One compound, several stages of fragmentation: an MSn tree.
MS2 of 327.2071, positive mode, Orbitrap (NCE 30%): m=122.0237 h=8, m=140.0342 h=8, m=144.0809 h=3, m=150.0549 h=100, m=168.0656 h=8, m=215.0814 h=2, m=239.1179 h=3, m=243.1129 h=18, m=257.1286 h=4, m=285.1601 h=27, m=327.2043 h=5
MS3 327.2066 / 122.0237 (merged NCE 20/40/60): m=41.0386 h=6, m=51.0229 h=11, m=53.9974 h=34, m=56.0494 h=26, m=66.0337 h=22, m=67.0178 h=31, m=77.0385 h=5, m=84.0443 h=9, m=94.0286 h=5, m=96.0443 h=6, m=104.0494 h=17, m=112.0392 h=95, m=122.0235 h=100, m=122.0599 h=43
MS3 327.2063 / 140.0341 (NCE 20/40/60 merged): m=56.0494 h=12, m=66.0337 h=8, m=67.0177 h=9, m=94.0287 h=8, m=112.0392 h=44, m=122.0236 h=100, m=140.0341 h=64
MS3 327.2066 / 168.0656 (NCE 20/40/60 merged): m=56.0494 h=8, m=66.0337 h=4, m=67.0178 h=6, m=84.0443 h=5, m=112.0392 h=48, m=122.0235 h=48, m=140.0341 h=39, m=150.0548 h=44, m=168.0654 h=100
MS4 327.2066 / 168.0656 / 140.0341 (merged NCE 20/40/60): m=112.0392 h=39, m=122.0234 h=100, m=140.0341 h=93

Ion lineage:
C20H27N2O2+, minus C14H23N gives C6H4NO2+
Name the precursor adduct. [M+H]+
So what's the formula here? C20H26N2O2
Enter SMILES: CCOc1ncccc1C(=O)Nc1c(C(C)C)cccc1C(C)C
